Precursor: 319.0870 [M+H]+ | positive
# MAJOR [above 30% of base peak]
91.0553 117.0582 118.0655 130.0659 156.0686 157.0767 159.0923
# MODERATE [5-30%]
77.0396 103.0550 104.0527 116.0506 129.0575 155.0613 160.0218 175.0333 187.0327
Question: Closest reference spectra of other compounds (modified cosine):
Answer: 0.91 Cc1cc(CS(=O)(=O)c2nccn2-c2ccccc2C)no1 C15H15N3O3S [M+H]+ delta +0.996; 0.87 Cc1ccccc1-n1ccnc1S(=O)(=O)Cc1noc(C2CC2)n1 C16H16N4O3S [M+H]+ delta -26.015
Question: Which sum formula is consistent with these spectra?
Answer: C14H14N4O3S
Question: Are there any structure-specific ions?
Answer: 77.0396 = phenyl
Question: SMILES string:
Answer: Cc1nc(CS(=O)(=O)c2nccn2-c2ccccc2C)no1
Question: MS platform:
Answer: Bruker timsTOF Pro 2
Question: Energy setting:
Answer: 60 eV
